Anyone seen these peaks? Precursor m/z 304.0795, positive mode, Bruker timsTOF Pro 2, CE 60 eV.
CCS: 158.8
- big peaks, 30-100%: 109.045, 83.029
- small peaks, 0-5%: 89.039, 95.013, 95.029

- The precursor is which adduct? [M+H]+
- So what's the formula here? C13H12F3NO4
- Output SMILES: O=C(O)C1(C(=O)NCc2ccccc2OC(F)(F)F)CC1
